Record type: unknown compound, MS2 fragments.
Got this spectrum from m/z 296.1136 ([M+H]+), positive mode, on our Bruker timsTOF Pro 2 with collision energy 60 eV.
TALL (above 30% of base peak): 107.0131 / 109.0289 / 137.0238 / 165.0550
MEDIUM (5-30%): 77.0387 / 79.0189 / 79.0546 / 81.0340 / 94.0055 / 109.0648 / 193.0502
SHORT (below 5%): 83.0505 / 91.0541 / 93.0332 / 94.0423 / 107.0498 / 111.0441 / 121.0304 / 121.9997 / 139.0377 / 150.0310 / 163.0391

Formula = C14H17NO6
Smiles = COc1cc(C(=O)NCC(C)C(=O)O)cc2c1OCCO2
